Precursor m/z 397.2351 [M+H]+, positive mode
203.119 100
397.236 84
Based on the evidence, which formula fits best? C21H28N6O2
How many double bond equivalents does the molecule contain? 11
Connectivity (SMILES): n1cc(C(=O)N2CCCC(c3cc(C(N)=O)n[nH]3)C2)ccc1N1CCCCCC1
MS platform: Bruker timsTOF Pro 2
Which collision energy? 20 eV
CCS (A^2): 193.6
